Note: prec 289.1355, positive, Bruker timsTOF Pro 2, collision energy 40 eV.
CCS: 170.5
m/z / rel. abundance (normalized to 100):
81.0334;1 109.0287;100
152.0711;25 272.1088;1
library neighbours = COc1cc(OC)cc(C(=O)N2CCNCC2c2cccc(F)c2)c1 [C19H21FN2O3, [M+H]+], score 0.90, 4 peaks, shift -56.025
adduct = [M+H]+
formula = C16H17FN2O2
fragments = 152.0711 C8H10NO2+, 109.0287 C6H5O2+
groups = amide; secondary amine; benzene ring; piperazine; furan; aryl fluoride
smiles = Cc1ccoc1C(=O)N1CCNC(c2cccc(F)c2)C1
